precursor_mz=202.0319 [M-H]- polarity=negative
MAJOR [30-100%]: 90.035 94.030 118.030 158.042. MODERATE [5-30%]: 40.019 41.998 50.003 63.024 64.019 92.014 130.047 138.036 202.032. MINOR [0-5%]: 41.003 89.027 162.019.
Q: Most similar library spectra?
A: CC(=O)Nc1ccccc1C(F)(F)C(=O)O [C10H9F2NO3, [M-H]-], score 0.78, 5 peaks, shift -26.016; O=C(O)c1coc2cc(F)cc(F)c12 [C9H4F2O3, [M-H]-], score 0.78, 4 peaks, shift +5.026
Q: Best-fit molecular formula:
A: C8H7F2NO3
Q: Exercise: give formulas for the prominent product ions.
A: 158.042 C7H6F2NO-; 138.036 C7H5FNO-; 130.047 C6H6F2N-; 118.030 C7H4NO-; 94.030 C5H4NO-; 92.014 C5H2NO-; 90.035 C6H4N-; 64.019 C4H2N-
Q: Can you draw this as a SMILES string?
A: O=C(O)c1ccn(CC(F)F)c(=O)c1
Q: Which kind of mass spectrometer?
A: Orbitrap ID-X, MSn scans merged into one pseudo-MS2
Q: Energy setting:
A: NCE 20/30/40/60 merged
